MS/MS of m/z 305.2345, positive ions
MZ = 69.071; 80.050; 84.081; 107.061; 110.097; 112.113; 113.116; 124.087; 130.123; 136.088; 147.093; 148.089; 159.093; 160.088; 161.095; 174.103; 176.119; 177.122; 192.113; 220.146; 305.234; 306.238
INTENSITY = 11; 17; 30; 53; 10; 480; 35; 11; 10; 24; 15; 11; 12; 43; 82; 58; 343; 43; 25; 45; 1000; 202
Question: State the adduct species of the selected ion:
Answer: [M+H]+
Question: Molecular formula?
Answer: C17H28N4O
Question: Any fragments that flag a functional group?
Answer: 84.081 = tetrahydropyridinium (piperidine type)
Question: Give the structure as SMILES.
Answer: N1(CCOC2CCN(c3ncc(C)c(C)n3)C2)CCCCC1
Question: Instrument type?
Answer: Bruker timsTOF Pro 2
Question: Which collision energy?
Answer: stepped 20/40/60 eV
Question: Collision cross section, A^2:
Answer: 169.5
